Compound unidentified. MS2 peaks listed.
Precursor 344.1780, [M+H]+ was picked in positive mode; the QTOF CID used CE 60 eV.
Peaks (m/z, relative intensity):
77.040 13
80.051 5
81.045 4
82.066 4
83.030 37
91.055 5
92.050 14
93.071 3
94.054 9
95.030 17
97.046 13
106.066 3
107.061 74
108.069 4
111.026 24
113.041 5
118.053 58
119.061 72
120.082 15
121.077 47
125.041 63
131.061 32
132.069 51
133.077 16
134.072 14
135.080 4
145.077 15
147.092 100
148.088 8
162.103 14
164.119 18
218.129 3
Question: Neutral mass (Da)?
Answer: 343.1696
Question: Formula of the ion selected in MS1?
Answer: C19H23FN3O2+
Question: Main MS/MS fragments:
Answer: 162.103 C9H12N3+; 125.041 C7H6FO+; 111.026 C6H4FO+; 95.030 C6H4F+; 83.030 C5H4F+
Question: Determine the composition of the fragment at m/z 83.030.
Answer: C5H4F+
Question: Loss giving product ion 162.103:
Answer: C10H11FO2
Question: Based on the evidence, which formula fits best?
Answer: C19H22FN3O2
Question: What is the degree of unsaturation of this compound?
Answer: 10
Question: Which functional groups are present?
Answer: amide, benzene ring, piperidine, pyrimidine, aryl fluoride
Question: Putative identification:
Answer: 2-(2-fluorophenoxy)-1-[4-(pyrimidin-4-yl)piperidin-1-yl]butan-1-one
Question: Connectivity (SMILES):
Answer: CCC(Oc1ccccc1F)C(=O)N1CCC(c2ccncn2)CC1
